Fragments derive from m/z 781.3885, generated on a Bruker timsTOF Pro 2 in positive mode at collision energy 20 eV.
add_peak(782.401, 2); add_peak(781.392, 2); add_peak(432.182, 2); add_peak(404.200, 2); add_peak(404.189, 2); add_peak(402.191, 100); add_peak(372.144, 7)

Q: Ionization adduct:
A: [2M+Na]+
Q: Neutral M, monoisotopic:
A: 379.2008
Q: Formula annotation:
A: C21H25N5O2
Q: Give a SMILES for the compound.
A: Cc1cc(C(=O)NC2CCCN(c3ncccn3)C2)c(C)n1Cc1ccco1
Q: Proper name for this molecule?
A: 1-[(furan-2-yl)methyl]-2,5-dimethyl-N-[1-(pyrimidin-2-yl)piperidin-3-yl]-1H-pyrrole-3-carboxamide
